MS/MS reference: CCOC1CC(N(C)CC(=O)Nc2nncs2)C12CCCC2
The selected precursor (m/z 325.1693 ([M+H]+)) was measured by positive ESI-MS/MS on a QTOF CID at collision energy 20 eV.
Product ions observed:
79.055 11
97.065 3
107.086 19
125.097 44
153.128 11
173.050 9
178.123 6
196.170 18
224.165 5
279.128 11
325.170 100
